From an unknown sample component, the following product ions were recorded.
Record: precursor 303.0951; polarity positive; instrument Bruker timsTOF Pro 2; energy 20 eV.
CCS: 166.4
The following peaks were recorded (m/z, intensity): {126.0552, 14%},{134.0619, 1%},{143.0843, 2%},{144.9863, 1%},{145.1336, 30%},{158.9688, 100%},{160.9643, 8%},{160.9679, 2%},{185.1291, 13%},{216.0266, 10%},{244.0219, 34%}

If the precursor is [M+H]+, then M = 303.0951 - 1.0073 = 302.0878 Da.
Got 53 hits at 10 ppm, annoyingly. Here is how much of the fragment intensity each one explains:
C11H18N4O2S2 +2.3 ppm, 94%
C8H14ClF3N6O +2.8 ppm, 94%
C13H19ClN2O2S +7.4 ppm, 94%
Result: C11H18N4O2S2 (+2.3 ppm, RDBE 5). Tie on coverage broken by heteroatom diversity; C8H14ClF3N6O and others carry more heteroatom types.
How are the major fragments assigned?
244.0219 C8H10N3O2S2+, loss of C3H9N
185.1291 C9H17N2O2+, loss of C2H2N2S2
158.9688 C4H3N2OS2+, loss of C7H16N2O
145.1336 C7H17N2O+, loss of C4H2N2OS2
126.0552 C6H8NO2+, loss of C5H11N3S2
Each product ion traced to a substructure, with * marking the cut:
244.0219 *C(=O)CN(CC)C(=O)CSc1nncs1
185.1291 *CC(=O)N(CC)CC(=O)NC(C)C
158.9688 *C(=O)CSc1nncs1
145.1336 *N(CC)CC(=O)NC(C)C
In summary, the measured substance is CCN(CC(=O)NC(C)C)C(=O)CSc1nncs1, of composition C11H18N4O2S2.
